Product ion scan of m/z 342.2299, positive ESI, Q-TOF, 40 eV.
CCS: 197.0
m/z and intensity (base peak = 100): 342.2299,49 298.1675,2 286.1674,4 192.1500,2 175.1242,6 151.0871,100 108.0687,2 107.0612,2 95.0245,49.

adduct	[M+H]+
formula	C19H27N5O
smiles	CC(C)Cn1cc(C(=O)NCC2CCN(c3ccncc3)CC2)cn1
